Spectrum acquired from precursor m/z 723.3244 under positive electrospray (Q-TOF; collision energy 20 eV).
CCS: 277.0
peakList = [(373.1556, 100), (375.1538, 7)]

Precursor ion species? [2M+Na]+. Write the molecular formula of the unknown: C18H26N2O3S.
